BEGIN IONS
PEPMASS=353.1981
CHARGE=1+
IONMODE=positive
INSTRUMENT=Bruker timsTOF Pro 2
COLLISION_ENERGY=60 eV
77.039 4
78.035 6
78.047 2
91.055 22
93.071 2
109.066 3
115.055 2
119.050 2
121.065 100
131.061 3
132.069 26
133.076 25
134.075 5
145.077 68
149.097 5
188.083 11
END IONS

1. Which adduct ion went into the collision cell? [M+H]+
2. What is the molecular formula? C20H24N4O2
3. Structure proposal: CCC(NC(=O)NCCc1cn2ccccc2n1)c1ccc(OC)cc1
4. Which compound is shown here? 3-(2-{imidazo[1,2-a]pyridin-2-yl}ethyl)-1-[1-(4-methoxyphenyl)propyl]urea
